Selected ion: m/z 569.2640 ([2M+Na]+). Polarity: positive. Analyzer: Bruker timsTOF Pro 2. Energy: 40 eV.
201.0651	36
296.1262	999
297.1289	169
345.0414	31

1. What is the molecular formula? C16H19NO3
